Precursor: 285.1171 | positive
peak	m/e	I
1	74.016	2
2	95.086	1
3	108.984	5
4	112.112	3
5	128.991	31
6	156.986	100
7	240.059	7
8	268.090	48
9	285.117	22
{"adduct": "[M+H]+", "formula": "C14H18ClFN2O", "fragments": "268.090 C14H16ClFNO+; 240.059 C12H12ClFNO+; 156.986 C7H3ClFO+; 128.991 C6H3ClF+; 108.984 C6H2Cl+", "smiles": "C1(CCN)CCCCN1C(=O)c1cccc(F)c1Cl", "instrument": "Bruker timsTOF Pro 2", "collision_energy": "stepped 20/40/60 eV", "ccs": "164.1"}
